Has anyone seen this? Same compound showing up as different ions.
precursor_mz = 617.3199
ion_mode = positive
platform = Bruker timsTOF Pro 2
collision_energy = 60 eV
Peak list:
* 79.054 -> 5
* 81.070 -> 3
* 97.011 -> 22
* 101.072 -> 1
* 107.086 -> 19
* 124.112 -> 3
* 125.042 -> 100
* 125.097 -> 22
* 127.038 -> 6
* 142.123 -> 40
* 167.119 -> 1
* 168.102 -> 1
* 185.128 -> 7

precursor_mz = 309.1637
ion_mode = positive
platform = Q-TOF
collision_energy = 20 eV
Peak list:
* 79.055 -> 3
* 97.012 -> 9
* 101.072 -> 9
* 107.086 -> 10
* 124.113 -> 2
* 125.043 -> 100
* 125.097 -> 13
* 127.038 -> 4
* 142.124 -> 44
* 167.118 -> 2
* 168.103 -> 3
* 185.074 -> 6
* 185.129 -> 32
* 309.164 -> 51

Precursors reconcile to 308.1563 from 617.3199 as [2M+H]+, 308.1564 from 309.1637 as [M+H]+.
{"formula": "C16H24N2O2S", "fragments": "from the [2M+H]+ precursor, 142.123 C8H16NO+, 125.097 C8H13O+, 125.042 C7H9S+, 107.086 C8H11+, 97.011 C5H5S+", "smiles": "c1csc(C(CC)NC(=O)NC2CCCC3OCCC23)c1", "name": "3-(octahydro-1-benzofuran-4-yl)-1-[1-(thiophen-2-yl)propyl]urea"}
